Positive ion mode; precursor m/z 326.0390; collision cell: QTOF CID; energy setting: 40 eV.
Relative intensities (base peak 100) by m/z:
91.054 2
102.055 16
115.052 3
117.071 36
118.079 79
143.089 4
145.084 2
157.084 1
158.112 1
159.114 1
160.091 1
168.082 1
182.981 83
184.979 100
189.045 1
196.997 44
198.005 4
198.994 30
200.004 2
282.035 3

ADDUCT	[M+H]+
FORMULA	C14H16BrNO3
NAME	1-[3-(4-bromo-3-methylphenyl)propanamido]cyclopropane-1-carboxylic acid
SMILES	Cc1cc(CCC(=O)NC2(C(=O)O)CC2)ccc1Br
